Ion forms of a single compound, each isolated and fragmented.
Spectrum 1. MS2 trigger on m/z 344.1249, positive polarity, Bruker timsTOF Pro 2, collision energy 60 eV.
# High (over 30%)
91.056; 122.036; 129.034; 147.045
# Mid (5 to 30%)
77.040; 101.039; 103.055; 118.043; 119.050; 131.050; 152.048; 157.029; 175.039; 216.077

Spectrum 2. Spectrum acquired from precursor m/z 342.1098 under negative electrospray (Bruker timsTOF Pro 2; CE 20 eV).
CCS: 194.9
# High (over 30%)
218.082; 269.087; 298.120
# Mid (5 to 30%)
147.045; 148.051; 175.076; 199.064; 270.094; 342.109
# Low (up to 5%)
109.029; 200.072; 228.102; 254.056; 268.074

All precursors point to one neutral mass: 343.1176 from 344.1249 as [M+H]+, 343.1171 from 342.1098 as [M-H]-.
{"formula": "C17H17N3O5", "fragments": "from the [M-H]- precursor, 298.120 C16H16N3O3-, 218.082 C12H12NO3-, 175.076 C11H11O2-, 148.051 C7H6N3O-, 147.045 C9H7O2-", "smiles": "CCOc1cccc2c1OCC(C(=O)Nc1ccn(CC(=O)O)n1)=C2", "name": "2-[3-(8-ethoxy-2H-chromene-3-amido)-1H-pyrazol-1-yl]acetic acid"}
